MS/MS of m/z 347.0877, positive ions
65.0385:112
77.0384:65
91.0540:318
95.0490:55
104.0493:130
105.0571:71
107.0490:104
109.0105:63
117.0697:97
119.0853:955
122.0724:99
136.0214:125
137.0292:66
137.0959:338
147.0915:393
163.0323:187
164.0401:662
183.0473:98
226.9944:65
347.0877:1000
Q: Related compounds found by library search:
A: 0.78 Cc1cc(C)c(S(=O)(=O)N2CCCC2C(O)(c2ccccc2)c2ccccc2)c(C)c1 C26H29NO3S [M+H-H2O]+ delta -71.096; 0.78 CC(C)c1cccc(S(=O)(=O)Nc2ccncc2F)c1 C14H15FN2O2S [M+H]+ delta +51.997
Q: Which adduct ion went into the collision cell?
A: [M+H]+
Q: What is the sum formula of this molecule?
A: C17H18N2O2S2
Q: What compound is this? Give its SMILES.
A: c12cccc(C)c1nc(NS(=O)(=O)c1c(C)cc(C)cc1C)s2
Q: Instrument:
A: Orbitrap ID-X, MSn scans merged into one pseudo-MS2
Q: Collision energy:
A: NCE 20/30/40/60 merged
